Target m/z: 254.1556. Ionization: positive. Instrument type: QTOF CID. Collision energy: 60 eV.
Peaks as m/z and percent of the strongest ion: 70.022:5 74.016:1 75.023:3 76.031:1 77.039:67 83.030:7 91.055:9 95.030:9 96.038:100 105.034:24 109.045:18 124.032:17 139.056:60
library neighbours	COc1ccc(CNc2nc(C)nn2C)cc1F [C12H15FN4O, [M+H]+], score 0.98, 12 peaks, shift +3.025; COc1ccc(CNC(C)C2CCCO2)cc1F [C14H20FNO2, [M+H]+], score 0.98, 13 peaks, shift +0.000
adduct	[M+H]+
neutral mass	253.1478
formula	C14H20FNO2
rdbe	5
smiles	COc1ccc(CNC2CCCCC2O)cc1F
